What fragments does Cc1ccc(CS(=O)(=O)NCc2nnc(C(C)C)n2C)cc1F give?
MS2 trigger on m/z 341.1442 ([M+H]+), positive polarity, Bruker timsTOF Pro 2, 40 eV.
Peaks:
123.061 100
126.091 33
126.104 33
138.103 13
139.099 44
153.114 30
155.130 14
201.081 24
Collision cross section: 176.8
